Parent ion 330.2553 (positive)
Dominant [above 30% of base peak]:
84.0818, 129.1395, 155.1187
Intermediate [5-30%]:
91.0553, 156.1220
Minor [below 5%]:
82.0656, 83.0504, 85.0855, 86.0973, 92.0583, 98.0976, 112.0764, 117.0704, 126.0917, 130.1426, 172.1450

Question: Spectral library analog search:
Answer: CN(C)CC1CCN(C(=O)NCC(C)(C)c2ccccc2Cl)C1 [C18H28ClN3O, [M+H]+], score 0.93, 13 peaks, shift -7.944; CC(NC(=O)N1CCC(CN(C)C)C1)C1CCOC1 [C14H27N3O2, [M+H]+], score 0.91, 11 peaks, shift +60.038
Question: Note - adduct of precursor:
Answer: [M+H]+
Question: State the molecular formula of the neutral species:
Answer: C20H31N3O
Question: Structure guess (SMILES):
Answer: CN(C)CC1CCN(C(=O)NC2CCCC2Cc2ccccc2)C1
Question: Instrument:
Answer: Bruker timsTOF Pro 2
Question: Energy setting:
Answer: 40 eV
